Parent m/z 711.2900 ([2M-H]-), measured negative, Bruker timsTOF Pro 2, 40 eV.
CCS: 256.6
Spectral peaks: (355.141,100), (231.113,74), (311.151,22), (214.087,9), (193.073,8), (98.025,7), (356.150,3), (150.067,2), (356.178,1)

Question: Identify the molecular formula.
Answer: C18H20N4O4
Question: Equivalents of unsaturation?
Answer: 11
Question: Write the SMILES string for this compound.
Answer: CC(c1ccccc1)N1CC(C(=O)Nc2ccn(CC(=O)O)n2)CC1=O
